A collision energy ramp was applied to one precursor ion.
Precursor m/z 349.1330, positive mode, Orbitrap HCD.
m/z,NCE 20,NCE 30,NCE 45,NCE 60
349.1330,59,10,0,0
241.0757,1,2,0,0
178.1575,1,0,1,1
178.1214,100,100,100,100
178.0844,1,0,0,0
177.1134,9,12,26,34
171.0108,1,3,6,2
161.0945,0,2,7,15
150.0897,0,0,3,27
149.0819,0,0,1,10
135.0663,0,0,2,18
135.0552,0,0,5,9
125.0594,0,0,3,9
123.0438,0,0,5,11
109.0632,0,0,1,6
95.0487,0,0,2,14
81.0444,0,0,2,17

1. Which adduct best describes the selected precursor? [M+H]+
2. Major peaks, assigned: 178.1214 C9H14N4+, 177.1134 C9H13N4+, 161.0945 C9H11N3+, 150.0897 C7H10N4+, 135.0663 C6H7N4+, 95.0487 C6H7O+, 81.0444 C4H5N2+
3. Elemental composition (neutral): C16H20N4O3S
4. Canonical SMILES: COc1ccc(S(=O)(=O)NCc2ccnc(N3CCCC3)n2)cc1
